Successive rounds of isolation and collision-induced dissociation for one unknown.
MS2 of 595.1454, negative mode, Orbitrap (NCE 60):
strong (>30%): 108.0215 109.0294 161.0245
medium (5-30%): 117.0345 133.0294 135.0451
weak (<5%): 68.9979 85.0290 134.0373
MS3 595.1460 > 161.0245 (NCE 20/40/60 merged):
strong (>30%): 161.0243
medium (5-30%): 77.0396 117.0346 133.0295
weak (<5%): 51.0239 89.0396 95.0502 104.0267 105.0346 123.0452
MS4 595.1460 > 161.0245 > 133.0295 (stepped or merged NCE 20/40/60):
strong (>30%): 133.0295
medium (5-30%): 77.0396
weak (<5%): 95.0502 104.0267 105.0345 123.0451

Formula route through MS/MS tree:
C30H27O13- -(C21H22O10)-> C9H5O3- -(CO)-> C8H5O2-
- Name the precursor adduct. [M-H]-
- Based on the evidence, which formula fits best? C30H28O13
- What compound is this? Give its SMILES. O=C1C=CC(O)(C=CC(=O)OCC2OC(Oc3ccc(O)cc3)C(O)C(OC(=O)C=CC3(O)C=CC(=O)C=C3)C2O)C=C1
